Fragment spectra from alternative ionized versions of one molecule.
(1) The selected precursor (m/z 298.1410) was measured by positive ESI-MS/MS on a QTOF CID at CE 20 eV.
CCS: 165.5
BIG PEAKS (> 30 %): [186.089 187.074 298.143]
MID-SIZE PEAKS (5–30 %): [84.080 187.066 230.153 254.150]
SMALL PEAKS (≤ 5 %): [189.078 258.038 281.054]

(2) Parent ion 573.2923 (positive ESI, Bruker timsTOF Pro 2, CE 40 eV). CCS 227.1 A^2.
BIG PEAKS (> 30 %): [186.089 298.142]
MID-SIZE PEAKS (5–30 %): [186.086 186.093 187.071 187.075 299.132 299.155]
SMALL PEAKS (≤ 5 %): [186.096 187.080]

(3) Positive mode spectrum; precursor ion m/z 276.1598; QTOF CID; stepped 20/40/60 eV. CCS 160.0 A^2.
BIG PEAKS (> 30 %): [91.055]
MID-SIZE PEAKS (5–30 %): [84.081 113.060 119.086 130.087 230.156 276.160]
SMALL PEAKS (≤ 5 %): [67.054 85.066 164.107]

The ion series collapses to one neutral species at 275.1518 from 298.1410 as [M+Na]+, 275.1515 from 573.2923 as [2M+Na]+, 275.1525 from 276.1598 as [M+H]+.
Determine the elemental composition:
C16H21NO3
What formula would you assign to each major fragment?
from the [M+Na]+ precursor, 230.153 C15H20NO+, 189.078 C11H11NO2+, 187.074 C10H12NaO2+, 186.089 C10H13NNaO+, 84.080 C5H10N+
Canonical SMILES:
CC(Cc1ccccc1)C(=O)NC(C)(C(=O)O)C1CC1
